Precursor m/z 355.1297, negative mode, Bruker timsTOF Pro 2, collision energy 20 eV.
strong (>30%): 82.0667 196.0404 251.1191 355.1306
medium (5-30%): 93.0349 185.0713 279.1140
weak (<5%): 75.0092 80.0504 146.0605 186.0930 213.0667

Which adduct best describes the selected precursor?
[M-H]-
Formula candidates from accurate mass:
C17H22F2N2O2S (-0.1 ppm), C19H20N2O5 (-0.7 ppm), C20H24N2S2 (-3.1 ppm); 82 CHNOPSFCl formulas within 10 ppm
Composition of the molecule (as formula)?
C19H20N2O5
Key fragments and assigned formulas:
251.1191 C16H15N2O-; 196.0404 C12H6NO2-; 82.0667 C5H8N-
Which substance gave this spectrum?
2-(methoxymethyl)-1-(3-phenoxypyridine-2-carbonyl)pyrrolidine-2-carboxylic acid
Suggested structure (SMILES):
COCC1(C(=O)O)CCCN1C(=O)c1ncccc1Oc1ccccc1
